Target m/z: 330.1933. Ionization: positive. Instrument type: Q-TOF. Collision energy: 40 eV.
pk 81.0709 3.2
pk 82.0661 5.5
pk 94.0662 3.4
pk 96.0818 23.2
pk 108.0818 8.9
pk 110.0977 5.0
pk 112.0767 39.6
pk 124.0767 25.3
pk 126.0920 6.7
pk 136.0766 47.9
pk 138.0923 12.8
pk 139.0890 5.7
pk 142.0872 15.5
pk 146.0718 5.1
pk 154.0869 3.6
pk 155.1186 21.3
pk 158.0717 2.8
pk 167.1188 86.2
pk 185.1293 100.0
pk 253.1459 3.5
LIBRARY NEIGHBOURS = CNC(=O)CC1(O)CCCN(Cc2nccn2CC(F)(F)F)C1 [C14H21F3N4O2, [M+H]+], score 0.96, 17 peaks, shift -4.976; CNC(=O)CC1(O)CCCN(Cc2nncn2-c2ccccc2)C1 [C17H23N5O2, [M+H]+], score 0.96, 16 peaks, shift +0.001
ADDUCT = [M+H]+
FORMULA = C17H23N5O2
GROUPS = amide, alcohol, tertiary amine, benzene ring, piperidine
SMILES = CNC(=O)CC1(O)CCCN(Cc2ncnn2-c2ccccc2)C1
